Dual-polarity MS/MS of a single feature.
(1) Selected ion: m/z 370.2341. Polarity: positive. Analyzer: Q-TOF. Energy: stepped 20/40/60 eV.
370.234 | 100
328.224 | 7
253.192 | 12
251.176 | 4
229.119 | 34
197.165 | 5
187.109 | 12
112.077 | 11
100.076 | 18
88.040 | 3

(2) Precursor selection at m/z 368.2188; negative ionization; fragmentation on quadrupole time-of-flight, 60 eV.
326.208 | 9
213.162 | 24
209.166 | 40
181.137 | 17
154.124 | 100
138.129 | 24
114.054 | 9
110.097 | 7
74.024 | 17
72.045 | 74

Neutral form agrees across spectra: 369.2268 from 370.2341 as [M+H]+; 369.2261 from 368.2188 as [M-H]-.
- Which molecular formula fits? C18H31N3O5
- Which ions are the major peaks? from the [M-H]- precursor, 213.162 C11H21N2O2-, 209.166 C12H21N2O-, 154.124 C9H16NO-, 138.129 C9H16N-, 72.045 C3H6NO-
- Record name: 2-{N-[(4-{[(4-methylcyclohexyl)carbamoyl]methyl}morpholin-2-yl)methyl]acetamido}acetic acid
- Structural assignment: CC(=O)N(CC(=O)O)CC1CN(CC(=O)NC2CCC(C)CC2)CCO1
